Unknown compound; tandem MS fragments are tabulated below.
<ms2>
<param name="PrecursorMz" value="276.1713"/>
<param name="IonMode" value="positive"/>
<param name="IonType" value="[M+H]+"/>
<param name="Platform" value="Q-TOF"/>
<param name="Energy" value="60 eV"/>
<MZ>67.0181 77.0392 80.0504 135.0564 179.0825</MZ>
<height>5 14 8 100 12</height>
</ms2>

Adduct [M+H]+ -> M = 276.1713 - 1.0073 = 275.1640 Da
The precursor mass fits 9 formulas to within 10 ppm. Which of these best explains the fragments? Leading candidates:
C8H21N9S -0.1 ppm, 100%
C12H22FN3O3 -1.8 ppm, 100%
C15H21N3O2 +2.3 ppm, 100%
No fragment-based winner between C15H21N3O2 and C8H21N9S; C15H21N3O2 is assigned (+2.3 ppm, RDBE 7).
Can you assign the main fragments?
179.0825 C9H11N2O2+, loss of C6H11N
135.0564 C7H7N2O+, loss of C8H15NO
80.0504 C5H6N+, loss of C10H16N2O2
77.0392 C6H5+, loss of C9H17N3O2
67.0181 C4H3O+, loss of C11H19N3O
Match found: C15H21N3O2 / C(=O)(c1n[nH]c2c1CC(C)OC2C)N1CCC=C(C)C1
